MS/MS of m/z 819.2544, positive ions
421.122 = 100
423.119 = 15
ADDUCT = [2M+Na]+
FORMULA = C18H21ClF2N4O2
INSTRUMENT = Bruker timsTOF Pro 2
COLLISION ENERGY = 20/40/60 eV combined
CCS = 270.7
